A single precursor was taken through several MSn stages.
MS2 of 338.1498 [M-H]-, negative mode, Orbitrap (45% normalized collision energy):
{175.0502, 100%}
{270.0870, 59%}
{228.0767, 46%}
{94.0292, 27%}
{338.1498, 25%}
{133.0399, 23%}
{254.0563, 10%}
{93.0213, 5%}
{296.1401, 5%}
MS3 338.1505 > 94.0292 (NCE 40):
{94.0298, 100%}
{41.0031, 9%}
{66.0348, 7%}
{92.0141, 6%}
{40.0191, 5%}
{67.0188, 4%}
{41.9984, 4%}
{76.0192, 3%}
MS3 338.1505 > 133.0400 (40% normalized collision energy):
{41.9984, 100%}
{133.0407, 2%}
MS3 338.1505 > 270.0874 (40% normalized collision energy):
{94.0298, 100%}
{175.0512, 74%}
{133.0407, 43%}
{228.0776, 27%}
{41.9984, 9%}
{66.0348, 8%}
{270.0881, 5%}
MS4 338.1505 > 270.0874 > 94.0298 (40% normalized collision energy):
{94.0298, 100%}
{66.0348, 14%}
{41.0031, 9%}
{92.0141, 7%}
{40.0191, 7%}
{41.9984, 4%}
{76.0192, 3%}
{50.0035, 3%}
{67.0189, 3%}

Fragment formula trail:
C19H20N3O3- -(C14H16N2O2)-> C5H4NO-
C19H20N3O3- -(C12H15NO2)-> C7H5N2O-
C19H20N3O3- -(C5H8)-> C14H12N3O3- -(C9H8N2O2)-> C5H4NO-
1. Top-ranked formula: C19H21N3O3
2. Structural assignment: CC(=O)Nc1cccc(NC(=O)c2ccnc(OC3CCCC3)c2)c1
